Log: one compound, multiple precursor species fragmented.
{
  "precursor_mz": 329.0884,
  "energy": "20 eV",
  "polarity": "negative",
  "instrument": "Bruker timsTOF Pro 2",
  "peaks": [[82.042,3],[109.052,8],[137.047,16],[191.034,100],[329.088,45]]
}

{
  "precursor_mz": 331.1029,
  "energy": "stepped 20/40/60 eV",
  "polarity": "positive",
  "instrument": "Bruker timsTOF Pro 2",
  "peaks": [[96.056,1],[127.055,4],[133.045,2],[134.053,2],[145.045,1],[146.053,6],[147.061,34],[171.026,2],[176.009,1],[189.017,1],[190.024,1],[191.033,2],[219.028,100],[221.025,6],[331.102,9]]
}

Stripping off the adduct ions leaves 330.0957 from 329.0884 as [M-H]-; 330.0956 from 331.1029 as [M+H]+.
Q: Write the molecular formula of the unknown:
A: C16H15FN4OS
Q: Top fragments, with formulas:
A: from the [M-H]- precursor, 191.034 C11H8FS-, 137.047 C5H5N4O-, 109.052 C4H5N4-
Q: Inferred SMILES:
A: c1cc(-c2cc(C(=O)NCc3ncnn3C)sc2C)ccc1F
